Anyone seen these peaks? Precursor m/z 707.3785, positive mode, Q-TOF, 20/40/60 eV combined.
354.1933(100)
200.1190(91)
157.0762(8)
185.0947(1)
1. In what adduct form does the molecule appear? [2M+H]+
2. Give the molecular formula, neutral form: C19H23N5O2
3. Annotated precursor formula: C38H47N10O4+
4. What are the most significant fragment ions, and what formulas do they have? 354.1933 C19H24N5O2+; 200.1190 C12H14N3+; 157.0762 C10H9N2+
5. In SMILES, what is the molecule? N#Cc1ccccc1N1CCN(Cc2nnc(C3CCCOC3)o2)CC1
6. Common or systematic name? 2-(4-{[5-(oxan-3-yl)-1,3,4-oxadiazol-2-yl]methyl}piperazin-1-yl)benzonitrile
